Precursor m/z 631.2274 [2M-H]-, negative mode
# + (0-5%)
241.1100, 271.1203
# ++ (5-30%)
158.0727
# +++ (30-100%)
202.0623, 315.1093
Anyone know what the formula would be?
C15H16N4O4
Any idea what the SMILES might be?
c1(C)cc(C(=O)N2CCOCC2C(=O)O)ccc1-n1cncn1
So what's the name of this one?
4-[3-methyl-4-(1H-1,2,4-triazol-1-yl)benzoyl]morpholine-3-carboxylic acid
MS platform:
Bruker timsTOF Pro 2
Collision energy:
stepped 20/40/60 eV
Collision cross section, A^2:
239.0
